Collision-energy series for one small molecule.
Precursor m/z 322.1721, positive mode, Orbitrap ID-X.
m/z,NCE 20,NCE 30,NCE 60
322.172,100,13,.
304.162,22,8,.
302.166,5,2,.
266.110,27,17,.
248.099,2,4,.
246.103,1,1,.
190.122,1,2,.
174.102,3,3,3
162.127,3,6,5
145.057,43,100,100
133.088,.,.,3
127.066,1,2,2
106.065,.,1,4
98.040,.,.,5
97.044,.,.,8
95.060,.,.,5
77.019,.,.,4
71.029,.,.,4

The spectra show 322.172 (C17H22F2N3O+) as the strongest signal at low energy, with 145.057 (C6H7F2N2+) taking its place at high energy.
adduct	[M+H]+
fragments	304.162 C17H20F2N3+; 266.110 C13H14F2N3O+; 145.057 C6H7F2N2+
formula	C17H21F2N3O
smiles	c1c(C(F)F)nn(CC(=O)Nc2ccc(C(C)CC)cc2)c1C
